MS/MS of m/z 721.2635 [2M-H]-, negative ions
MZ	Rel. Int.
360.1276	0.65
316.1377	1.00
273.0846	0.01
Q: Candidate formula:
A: C17H17F2N5O2
Q: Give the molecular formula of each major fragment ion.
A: 360.1276 C17H16F2N5O2-, 316.1377 C16H16F2N5-
Q: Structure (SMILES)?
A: CC(C)n1ncc2c(C(=O)O)cc(C=Cc3cn(C)nc3C(F)F)nc21
Q: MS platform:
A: Bruker timsTOF Pro 2
Q: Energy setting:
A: stepped 20/40/60 eV
Q: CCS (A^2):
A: 289.0
